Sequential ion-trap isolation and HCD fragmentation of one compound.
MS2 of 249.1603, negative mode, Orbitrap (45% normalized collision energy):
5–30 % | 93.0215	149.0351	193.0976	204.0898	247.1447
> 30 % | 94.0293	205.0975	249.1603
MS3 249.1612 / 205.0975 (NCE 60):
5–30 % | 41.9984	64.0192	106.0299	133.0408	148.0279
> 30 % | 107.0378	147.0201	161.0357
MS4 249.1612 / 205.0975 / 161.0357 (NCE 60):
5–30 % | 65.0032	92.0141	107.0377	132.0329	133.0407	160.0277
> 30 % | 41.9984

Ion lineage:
C14H21N2O2-, minus C3H8 gives C11H13N2O2-, minus C3H8 gives C8H5N2O2-
Adduct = [M-H]-
Formula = C14H22N2O2
Smiles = O=C(c1cncc(O)c1)N(CC(C)C)CC(C)C
